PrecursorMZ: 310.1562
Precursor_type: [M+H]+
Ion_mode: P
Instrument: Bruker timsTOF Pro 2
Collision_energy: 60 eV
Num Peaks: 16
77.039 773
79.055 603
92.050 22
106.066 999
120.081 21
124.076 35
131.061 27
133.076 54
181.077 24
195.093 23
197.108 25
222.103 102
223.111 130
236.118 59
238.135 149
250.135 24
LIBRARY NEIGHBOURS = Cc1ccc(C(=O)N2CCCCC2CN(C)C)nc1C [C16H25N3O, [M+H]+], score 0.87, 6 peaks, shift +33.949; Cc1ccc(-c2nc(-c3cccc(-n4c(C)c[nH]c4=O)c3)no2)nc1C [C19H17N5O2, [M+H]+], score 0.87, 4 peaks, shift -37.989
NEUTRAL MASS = 309.1477
FORMULA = C18H19N3O2
FRAGMENTS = 238.135 C15H16N3+; 236.118 C15H14N3+; 222.103 C14H12N3+; 133.076 C8H9N2+; 106.066 C7H8N+; 79.055 C6H7+; 77.039 C6H5+
GROUPS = amide, lactam, benzene ring, pyridine
NAME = 5-(4,5-dimethylpyridine-2-carbonyl)-1-methyl-2,3,4,5-tetrahydro-1H-1,5-benzodiazepin-2-one
SMILES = Cc1cnc(C(=O)N2CCC(=O)N(C)c3ccccc32)cc1C
